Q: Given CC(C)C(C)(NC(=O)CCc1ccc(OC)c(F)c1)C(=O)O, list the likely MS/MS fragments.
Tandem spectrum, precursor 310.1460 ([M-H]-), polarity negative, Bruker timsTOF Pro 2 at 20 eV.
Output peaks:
130.088/592 C6H12NO2-
137.041/62 C8H6FO-
251.133/34 C14H18FNO2-
266.156/346 C15H21FNO2-
310.146/1000 C16H21FNO4-
